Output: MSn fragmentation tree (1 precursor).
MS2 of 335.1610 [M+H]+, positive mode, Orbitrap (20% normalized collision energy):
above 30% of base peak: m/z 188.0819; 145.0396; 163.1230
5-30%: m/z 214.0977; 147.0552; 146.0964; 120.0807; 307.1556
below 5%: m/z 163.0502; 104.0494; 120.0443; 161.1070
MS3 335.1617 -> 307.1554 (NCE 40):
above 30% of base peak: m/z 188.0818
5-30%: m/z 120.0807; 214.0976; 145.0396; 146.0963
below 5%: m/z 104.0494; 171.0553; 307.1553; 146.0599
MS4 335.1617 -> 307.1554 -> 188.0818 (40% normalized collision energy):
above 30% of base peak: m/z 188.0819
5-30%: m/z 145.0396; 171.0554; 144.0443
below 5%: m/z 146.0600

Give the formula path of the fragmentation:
C18H19N6O+ -(N2)-> C18H19N4O+
Molecular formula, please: C18H18N6O
Candidate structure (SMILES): c1(-n2cnnn2)ccccc1C(=O)N1CCN(c2ccccc2)CC1
Give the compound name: (4-phenylpiperazin-1-yl)-[2-(tetrazol-1-yl)phenyl]methanone
